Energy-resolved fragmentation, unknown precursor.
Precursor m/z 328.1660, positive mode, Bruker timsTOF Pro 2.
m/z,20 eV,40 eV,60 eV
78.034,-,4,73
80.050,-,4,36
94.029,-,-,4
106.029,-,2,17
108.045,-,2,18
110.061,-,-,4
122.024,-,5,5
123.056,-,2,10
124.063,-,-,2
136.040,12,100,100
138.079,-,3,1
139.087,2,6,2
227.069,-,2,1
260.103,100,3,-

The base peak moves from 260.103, C13H14N3O3+, at the lowest energy to 136.040, C7H6NO2+, at the highest.
1. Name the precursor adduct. [M+H]+
2. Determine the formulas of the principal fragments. 260.103 C13H14N3O3+, 136.040 C7H6NO2+, 123.056 C6H7N2O+, 108.045 C6H6NO+, 106.029 C6H4NO+, 80.050 C5H6N+, 78.034 C5H4N+
3. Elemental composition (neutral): C18H21N3O3
4. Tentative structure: COc1ncccc1C(=O)NCc1ccnc(OC2CCCC2)c1
